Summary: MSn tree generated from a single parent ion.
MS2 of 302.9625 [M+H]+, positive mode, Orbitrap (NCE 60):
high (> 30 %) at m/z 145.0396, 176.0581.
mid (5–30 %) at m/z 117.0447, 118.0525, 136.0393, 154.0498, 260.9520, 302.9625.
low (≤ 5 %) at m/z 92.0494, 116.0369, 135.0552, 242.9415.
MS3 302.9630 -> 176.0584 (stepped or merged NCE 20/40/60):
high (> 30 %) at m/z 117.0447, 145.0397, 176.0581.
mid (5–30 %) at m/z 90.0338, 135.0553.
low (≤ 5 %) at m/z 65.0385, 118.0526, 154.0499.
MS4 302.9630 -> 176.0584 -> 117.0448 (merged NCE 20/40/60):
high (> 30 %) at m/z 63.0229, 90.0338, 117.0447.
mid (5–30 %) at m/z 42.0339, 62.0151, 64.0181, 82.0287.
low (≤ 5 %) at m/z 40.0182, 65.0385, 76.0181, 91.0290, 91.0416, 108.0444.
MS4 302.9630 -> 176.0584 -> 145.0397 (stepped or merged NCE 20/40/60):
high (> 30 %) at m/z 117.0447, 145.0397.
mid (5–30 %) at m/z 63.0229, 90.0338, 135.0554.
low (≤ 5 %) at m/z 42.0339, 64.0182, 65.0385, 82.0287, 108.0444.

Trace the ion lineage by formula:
C9H8IN2O2+ -(I)-> C9H8N2O2+ -(C2H3O2)-> C7H5N2+
C9H8IN2O2+ -(I)-> C9H8N2O2+ -(CH3O)-> C8H5N2O+
Neutral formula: C9H7IN2O2
Identify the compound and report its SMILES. COC(=O)c1ccc2ncc(I)n2c1
Structure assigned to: Methyl 3-iodoimidazo[1,2-a]pyridine-6-carboxylate
